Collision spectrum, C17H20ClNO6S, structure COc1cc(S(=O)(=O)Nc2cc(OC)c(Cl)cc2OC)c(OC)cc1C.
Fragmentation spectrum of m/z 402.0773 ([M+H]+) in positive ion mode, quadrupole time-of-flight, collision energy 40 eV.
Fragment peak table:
5 to 30%: 137.060, 123.068, 108.045. over 30%: 187.040, 172.016, 152.084.
